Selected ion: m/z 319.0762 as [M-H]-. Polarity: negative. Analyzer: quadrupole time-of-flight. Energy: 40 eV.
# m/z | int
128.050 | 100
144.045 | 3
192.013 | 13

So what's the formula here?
C15H16N2O4S
Which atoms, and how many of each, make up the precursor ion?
C15H15N2O4S-
Structural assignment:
CC1CCC(C(=O)O)N1S(=O)(=O)c1cccc2cnccc12
